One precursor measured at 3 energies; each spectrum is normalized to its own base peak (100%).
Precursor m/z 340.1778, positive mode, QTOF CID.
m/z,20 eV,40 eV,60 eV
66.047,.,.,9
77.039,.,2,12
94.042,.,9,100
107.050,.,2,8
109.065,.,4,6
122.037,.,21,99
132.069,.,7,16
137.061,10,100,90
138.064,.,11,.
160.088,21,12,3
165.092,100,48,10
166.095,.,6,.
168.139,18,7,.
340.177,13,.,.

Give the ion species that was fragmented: [M+H]+. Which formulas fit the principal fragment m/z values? 165.092 C10H13O2+; 137.061 C8H9O2+; 77.039 C6H5+. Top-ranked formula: C18H21N5O2. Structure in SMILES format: CCOc1cc(CNc2cccc(-n3nnnc3C)c2)ccc1OC.
